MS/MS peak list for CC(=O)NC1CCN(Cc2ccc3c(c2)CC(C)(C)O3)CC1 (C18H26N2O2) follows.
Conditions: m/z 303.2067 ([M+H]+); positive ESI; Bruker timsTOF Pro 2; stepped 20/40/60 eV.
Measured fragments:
LARGE, over 30% at m/z 161.097.
MEDIUM, 5 to 30% at m/z 91.055	119.050.
SMALL, up to 5% at m/z 143.087	133.066	303.208.
CCS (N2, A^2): 178.4
